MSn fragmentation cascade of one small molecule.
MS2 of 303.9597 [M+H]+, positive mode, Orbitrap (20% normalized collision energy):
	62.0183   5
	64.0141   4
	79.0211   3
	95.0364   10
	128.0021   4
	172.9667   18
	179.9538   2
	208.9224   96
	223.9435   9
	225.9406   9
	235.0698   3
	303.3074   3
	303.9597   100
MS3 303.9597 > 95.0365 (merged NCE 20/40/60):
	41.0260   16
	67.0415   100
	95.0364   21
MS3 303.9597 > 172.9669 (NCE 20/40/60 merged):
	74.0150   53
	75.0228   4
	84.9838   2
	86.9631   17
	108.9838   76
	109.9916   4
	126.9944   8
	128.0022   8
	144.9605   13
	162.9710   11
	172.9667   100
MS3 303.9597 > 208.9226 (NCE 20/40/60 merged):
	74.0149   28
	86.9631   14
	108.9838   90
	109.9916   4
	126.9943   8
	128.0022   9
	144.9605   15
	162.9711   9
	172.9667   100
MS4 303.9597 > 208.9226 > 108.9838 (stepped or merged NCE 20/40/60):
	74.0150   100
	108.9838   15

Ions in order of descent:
C11H8Cl2NO3S+ -(C6H3Cl2O2S)-> C5H5NO+
C11H8Cl2NO3S+ -(C5H5NO)-> C6H3Cl2O2S+ -(ClHO2S)-> C6H2Cl+
formula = C11H7Cl2NO3S
smiles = O=c1ccccn1S(=O)(=O)c1cc(Cl)ccc1Cl
